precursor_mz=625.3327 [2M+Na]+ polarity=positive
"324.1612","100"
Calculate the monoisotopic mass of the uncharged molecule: 301.1712. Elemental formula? C15H27NO3S. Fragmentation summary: 324.1612 C15H27NNaO3S+. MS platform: Bruker timsTOF Pro 2. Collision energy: 20 eV. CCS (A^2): 244.8.
